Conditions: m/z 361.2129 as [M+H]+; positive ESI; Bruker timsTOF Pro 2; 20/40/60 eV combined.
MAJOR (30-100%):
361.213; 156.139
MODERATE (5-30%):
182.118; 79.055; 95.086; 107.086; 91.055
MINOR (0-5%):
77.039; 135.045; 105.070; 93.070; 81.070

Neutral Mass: 360.2049
Fragments: 182.118 C10H16NO2+, 156.139 C9H18NO+, 135.045 C8H7O2+, 107.086 C8H11+, 95.086 C7H11+, 91.055 C7H7+, 79.055 C6H7+, 77.039 C6H5+
Diagnostic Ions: 77.039 = phenyl
Formula: C20H28N2O4
Rdbe: 8
Groups: methoxy; urea; benzene ring
Smiles: COCC1(C2CCC2)CN(C(=O)NCCC2COc3ccccc3O2)C1
